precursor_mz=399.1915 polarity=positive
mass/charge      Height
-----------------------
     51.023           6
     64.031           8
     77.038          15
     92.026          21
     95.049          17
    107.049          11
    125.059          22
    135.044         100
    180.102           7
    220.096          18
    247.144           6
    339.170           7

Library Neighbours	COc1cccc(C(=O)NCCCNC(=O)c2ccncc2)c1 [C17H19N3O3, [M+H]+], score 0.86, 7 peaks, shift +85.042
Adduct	[M+H]+
Neutral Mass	398.1842
Formula	C22H26N2O5
Diagnostic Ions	135.044 = methylenedioxybenzyl or methoxybenzoyl, 77.038 = phenyl
Smiles	COC(=O)C(Cc1ccccc1)NC(=O)CCCNC(=O)c1cccc(OC)c1
Instrument	Orbitrap ID-X, MSn scans merged into one pseudo-MS2
Collision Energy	stepped or merged NCE 20/30/40/60
